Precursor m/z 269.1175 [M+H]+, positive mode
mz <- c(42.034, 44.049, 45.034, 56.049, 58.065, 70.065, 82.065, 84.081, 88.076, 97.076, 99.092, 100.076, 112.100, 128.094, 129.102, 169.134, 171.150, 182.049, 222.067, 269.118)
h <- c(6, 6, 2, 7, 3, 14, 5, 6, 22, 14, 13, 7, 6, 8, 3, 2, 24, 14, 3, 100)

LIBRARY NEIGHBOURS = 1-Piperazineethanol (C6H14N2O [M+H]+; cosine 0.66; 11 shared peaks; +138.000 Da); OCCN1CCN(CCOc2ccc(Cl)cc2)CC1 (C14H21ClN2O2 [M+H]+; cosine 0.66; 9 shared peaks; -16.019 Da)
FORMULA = C9H20N2O5S
FRAGMENTS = 182.049 C5H12NO4S+, 171.150 C9H19N2O+, 88.076 C4H10NO+
SMILES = O=S(=O)(O)CC(O)CN1CCN(CCO)CC1
NAME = HEPPSO
INSTRUMENT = Orbitrap ID-X
COLLISION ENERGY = NCE 20/45/60 merged
